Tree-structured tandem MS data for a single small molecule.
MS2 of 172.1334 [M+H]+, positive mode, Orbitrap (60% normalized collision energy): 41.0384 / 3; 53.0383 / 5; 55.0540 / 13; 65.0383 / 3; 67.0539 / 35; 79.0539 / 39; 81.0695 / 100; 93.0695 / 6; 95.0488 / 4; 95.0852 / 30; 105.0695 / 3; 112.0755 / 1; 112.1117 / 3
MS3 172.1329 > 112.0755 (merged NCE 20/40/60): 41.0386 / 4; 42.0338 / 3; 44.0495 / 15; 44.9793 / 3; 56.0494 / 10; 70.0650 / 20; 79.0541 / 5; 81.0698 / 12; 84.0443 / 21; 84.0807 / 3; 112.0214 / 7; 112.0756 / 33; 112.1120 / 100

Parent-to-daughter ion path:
C9H18NO2+ -(C3H8O)-> C6H10NO+
Q: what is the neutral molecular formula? C9H17NO2. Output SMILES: C1CCCCC1(CC(=O)O)NC.
